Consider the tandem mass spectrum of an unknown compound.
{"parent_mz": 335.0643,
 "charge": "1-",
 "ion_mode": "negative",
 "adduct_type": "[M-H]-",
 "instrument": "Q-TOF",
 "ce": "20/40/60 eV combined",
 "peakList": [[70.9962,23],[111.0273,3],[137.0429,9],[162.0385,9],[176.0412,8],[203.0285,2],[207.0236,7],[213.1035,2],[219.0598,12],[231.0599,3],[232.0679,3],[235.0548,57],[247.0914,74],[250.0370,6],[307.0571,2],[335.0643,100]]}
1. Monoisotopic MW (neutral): 336.0715
2. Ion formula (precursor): C14H15N4O2S2-
3. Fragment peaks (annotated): 235.0548 C11H11N2O2S-; 219.0598 C11H11N2OS-; 176.0412 C9H8N2S-; 162.0385 C9H8NS-; 137.0429 C8H9S-
4. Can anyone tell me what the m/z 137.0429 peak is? C8H9S-
5. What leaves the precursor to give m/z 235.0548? C3H4N2S
6. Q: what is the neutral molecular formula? C14H16N4O2S2
7. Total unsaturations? 9
8. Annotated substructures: amide, thiophene
9. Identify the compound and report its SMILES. CNC(=O)c1c(NC(=O)c2snnc2C)sc2c1CCCC2
10. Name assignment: 4-methyl-N-[3-(methylcarbamoyl)-4,5,6,7-tetrahydro-1-benzothiophen-2-yl]-1,2,3-thiadiazole-5-carboxamide
